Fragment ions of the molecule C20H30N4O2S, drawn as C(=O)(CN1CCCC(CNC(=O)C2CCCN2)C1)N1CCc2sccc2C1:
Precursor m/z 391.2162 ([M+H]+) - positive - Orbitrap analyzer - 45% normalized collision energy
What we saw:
58.0651 (284, C3H8N+), 70.0651 (474, C4H8N+), 84.0807 (150, C5H10N+), 98.0964 (121, C6H12N+), 110.0964 (999, C7H12N+), 127.0865 (236, C6H11N2O+), 127.1229 (434, C7H15N2+), 224.1758 (486, C12H22N3O+)
